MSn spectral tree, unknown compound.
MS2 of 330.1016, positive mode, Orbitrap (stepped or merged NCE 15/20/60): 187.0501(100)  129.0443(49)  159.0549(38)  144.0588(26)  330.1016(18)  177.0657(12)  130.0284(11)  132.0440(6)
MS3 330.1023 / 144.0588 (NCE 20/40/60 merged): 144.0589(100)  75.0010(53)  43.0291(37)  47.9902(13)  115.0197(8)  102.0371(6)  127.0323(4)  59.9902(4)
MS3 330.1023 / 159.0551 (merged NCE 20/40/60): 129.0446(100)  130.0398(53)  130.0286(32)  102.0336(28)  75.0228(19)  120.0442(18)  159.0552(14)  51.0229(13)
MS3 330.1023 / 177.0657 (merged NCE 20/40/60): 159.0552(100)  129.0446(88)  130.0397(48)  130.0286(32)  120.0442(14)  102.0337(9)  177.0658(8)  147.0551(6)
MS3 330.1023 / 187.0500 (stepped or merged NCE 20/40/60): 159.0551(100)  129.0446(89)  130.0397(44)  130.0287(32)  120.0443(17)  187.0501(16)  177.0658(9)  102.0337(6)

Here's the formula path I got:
C15H16N5O2S+, minus C10H6N2O2 gives C5H10N3S+
C15H16N5O2S+, minus C6H9N3OS gives C9H7N2O+
C15H16N5O2S+, minus C5H9N3S gives C10H7N2O2+
1. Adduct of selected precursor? [M+H]+
2. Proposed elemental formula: C15H15N5O2S
3. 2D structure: CCCc1nnc(NC(=O)Cn2cnc3ccccc3c2=O)s1
